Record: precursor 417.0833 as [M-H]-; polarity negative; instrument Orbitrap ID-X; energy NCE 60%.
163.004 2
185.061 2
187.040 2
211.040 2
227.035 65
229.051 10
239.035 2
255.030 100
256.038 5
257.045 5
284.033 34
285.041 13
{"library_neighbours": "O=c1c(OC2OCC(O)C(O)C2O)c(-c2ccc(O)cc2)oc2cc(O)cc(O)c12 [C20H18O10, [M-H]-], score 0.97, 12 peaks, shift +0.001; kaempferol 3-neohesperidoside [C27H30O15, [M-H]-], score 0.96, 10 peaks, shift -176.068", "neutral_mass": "418.0900", "formula": "C20H18O10", "fragments": "285.041 C15H9O6-; 284.033 C15H8O6-; 257.045 C14H9O5-; 256.038 C14H8O5-; 255.030 C14H7O5-", "rdbe": "12", "class": "Phenylpropanoids and polyketides > Flavonoids > Flavonoid glycosides", "np_class": "Shikimates and Phenylpropanoids; Flavonoids; Flavonols", "smiles": "O=c1c(OC2OC(CO)C(O)C2O)c(-c2ccc(O)cc2)oc2cc(O)cc(O)c12", "name": "Juglanin", "reported_from": "Rosa gallica, Polygonum aviculare, Phlebodium decumanum, among others"}
